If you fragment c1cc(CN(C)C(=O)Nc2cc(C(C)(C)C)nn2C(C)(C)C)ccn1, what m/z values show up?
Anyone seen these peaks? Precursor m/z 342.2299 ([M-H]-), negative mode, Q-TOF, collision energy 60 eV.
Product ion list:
strong (>30%): 78.036 148.051 149.059 164.083
weak (<5%): 92.051 119.062 138.104 227.130
Ion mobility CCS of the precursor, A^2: 194.9
